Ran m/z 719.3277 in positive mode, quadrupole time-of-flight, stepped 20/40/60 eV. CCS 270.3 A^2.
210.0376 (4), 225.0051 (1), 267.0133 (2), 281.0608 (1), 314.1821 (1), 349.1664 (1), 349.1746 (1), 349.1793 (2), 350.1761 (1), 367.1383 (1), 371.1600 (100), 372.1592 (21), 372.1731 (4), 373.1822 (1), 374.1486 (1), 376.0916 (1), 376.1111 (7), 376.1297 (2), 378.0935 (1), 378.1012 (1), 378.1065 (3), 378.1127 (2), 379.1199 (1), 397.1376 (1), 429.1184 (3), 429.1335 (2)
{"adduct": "[2M+Na]+", "formula": "C19H20N6O", "smiles": "c1ccnc(-n2cc(NC(=O)NC(c3ccccc3)C3CCC3)cn2)n1", "name": "1-[cyclobutyl(phenyl)methyl]-3-[1-(pyrimidin-2-yl)-1H-pyrazol-4-yl]urea"}
